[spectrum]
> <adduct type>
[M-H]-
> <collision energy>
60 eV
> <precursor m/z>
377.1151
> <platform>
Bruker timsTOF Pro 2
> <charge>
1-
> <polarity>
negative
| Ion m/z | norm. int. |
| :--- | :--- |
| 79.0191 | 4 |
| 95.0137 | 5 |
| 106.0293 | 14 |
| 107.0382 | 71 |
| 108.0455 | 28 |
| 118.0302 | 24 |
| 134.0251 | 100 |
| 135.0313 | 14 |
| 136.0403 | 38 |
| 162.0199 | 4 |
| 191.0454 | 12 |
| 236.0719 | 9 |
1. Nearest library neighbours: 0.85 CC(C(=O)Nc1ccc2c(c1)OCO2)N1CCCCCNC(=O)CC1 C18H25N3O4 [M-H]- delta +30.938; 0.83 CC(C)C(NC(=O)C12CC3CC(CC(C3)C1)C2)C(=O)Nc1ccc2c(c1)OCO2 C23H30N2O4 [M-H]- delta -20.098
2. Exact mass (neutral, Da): 378.1216
3. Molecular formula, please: C21H18N2O5
4. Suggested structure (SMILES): O=C(NC(Cc1ccccc1)C(=O)Nc1ccc2c(c1)OCO2)c1ccco1
